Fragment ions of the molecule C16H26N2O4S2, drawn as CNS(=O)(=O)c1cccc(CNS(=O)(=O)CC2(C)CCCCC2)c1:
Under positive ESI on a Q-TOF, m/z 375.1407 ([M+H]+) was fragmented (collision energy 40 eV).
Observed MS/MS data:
30-100%	91.055 / 155.016 / 184.043 / 69.070 / 152.017 / 109.101 / 180.023 / 215.978
5-30%	111.117 / 89.039 / 67.055 / 81.071 / 247.020
CCS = 185.1
